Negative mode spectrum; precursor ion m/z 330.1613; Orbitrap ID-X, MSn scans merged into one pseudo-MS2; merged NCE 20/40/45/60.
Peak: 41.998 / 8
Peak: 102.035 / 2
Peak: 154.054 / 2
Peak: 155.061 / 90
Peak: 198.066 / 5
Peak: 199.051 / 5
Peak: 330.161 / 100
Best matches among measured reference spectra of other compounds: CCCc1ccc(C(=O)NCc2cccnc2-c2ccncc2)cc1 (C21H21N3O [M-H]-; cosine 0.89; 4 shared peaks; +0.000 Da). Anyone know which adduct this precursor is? [M-H]-. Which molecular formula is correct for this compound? C21H21N3O. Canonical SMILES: Cc1ccc(C(C)NC(=O)c2ccc(-c3cccnc3)nc2)c(C)c1.
